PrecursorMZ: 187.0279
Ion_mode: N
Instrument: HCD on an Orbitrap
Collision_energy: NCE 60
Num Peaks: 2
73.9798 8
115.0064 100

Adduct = [M-H]-
Formula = C7H9ClN2O2
Smiles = Cc1c(Cl)cnn1C(C)C(=O)O
